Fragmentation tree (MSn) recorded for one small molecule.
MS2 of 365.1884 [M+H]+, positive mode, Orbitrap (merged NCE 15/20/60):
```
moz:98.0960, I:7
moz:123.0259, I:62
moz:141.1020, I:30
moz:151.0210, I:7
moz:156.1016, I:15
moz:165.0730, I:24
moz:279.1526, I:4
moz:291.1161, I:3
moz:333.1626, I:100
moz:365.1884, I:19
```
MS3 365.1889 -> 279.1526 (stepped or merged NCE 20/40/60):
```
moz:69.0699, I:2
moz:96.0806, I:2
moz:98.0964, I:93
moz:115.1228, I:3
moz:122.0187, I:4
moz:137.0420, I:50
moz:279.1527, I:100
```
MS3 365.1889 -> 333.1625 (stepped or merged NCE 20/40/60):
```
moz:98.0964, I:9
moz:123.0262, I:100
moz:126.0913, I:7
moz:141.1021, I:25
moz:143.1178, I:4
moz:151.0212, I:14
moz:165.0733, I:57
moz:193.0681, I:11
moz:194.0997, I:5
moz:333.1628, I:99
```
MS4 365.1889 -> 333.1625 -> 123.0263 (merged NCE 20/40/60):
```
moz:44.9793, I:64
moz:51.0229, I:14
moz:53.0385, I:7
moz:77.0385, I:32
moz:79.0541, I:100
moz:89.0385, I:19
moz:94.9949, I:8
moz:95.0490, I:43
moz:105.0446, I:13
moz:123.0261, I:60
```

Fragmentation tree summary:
C19H29N2O3S+ -(C4H6O2)-> C15H23N2OS+
C19H29N2O3S+ -(CH4O)-> C18H25N2O2S+ -(C11H18N2O2)-> C7H7S+
Which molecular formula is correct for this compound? C19H28N2O3S. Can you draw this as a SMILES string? COC(=O)N1CCC(CNC(=O)Cc2ccc(SC(C)C)cc2)CC1.
